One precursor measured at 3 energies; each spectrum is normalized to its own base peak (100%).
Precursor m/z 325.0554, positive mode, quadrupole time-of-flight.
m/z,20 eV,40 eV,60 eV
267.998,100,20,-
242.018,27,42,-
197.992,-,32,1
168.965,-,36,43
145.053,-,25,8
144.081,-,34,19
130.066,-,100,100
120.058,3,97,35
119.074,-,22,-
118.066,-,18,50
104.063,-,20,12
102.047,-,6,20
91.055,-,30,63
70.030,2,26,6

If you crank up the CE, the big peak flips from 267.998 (C11H11BrNO2+) to 130.066 (C9H8N+).
Question: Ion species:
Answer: [M+H]+
Question: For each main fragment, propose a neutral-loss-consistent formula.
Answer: 267.998 C11H11BrNO2+, 242.018 C10H13BrNO+, 197.992 C8H9BrN+, 168.965 C7H6Br+, 144.081 C10H10N+, 130.066 C9H8N+, 120.058 C8H8O+, 104.063 C8H8+
Question: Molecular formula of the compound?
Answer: C14H17BrN2O2
Question: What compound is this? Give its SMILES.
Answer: O=C(NC1CC1)N1CCOC(c2ccccc2Br)C1
Question: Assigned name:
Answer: 2-(2-bromophenyl)-N-cyclopropylmorpholine-4-carboxamide
